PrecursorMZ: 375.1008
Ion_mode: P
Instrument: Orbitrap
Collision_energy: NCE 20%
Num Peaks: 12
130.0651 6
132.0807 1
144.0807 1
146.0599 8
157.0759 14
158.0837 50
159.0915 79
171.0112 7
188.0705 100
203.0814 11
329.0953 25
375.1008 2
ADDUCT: [M+H]+
NEUTRAL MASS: 374.0936
FORMULA: C18H18N2O5S
DIAGNOSTIC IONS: 159.0915 = tryptophan immonium; 130.0651 = indolylmethyl (quinolinium)
RDBE: 11
GROUPS: carboxylic acid, methoxy, sulfonamide, benzene ring, indole
SMILES: COc1ccc(S(=O)(=O)NC(Cc2c[nH]c3ccccc23)C(=O)O)cc1
